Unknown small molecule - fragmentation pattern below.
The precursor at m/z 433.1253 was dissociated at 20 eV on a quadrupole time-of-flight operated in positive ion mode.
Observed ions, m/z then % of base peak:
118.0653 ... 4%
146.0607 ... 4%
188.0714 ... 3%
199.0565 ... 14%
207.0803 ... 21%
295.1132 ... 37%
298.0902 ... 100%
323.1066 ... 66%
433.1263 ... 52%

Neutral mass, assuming [M+H]+: 433.1253 - 1.0073 = 432.1180 Da.
Candidate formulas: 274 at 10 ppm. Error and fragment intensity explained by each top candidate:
C21H16N6O5 -0.4 ppm, 100%
C21H24N2O4S2 +0.6 ppm, 100%
C13H20N8O7S +1.1 ppm, 100%
C16H17ClN10O3 +1.5 ppm, 100%
Coverage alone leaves C21H24N2O4S2 and C21H16N6O5 tied. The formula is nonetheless C21H24N2O4S2 (+0.6 ppm, RDBE 11).
Peak-by-peak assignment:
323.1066 C15H19N2O4S+, loss of C6H6S
298.0902 C17H16NO2S+, loss of C4H9NO2S
188.0714 C11H10NO2+, loss of C10H15NO2S2
146.0607 C9H8NO+, loss of C12H17NO3S2
118.0653 C8H8N+, loss of C13H17NO4S2
Fragment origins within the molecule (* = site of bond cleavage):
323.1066 *C(C(=O)NCCC(=O)NC1CCS(=O)(=O)C1)c1ccccc1
298.0902 *C(=O)CCNC(=O)C(Sc1ccccc1)c1ccccc1
188.0714 *C(=O)CCNC(=O)C(*)c1ccccc1
146.0607 *CNC(=O)C(*)c1ccccc1
Final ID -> O=C(CCNC(=O)C(Sc1ccccc1)c1ccccc1)NC1CCS(=O)(=O)C1 | C21H24N2O4S2
